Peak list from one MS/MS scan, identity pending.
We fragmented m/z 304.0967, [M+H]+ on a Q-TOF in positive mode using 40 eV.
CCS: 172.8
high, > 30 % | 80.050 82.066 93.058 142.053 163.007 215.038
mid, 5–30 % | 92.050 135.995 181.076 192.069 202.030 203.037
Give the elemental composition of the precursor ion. C14H15ClN5O+
Main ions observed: 215.038 C12H8ClN2+, 203.037 C11H8ClN2+, 181.076 C12H9N2+, 163.007 C8H4ClN2+, 142.053 C9H6N2+, 135.995 C7H3ClN+, 82.066 C5H8N+, 80.050 C5H6N+
What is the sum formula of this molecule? C14H14ClN5O
Suggested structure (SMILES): N1(c2ccc(C#N)c(Cl)c2)CC(OC)C(c2c[nH]nn2)C1
